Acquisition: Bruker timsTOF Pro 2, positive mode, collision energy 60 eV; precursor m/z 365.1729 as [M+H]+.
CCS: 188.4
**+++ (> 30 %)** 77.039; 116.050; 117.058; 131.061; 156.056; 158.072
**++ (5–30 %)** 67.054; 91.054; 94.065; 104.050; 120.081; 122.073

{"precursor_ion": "C19H21N6O2+", "fragments": "131.061 C8H7N2+; 117.058 C8H7N+; 116.050 C8H6N+", "diagnostic_ions": "77.039 = phenyl", "formula": "C19H20N6O2", "smiles": "COCCn1nnc2c1CC(c1nc(-c3cccc4[nH]ccc34)no1)CC2"}
